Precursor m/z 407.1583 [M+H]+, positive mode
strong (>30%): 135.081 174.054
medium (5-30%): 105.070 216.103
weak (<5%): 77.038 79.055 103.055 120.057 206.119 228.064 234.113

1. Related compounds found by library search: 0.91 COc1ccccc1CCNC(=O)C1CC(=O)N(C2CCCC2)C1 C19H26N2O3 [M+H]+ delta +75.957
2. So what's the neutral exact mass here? 406.1504
3. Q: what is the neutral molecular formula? C21H21F3N2O3
4. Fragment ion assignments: 228.064 C11H9F3NO+, 174.054 C8H7F3N+
5. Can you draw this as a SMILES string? COc1ccc(CCNC(=O)C2CC(=O)N(c3cccc(C(F)(F)F)c3)C2)cc1
6. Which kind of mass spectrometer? Bruker timsTOF Pro 2
7. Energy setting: 40 eV
8. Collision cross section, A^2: 187.7
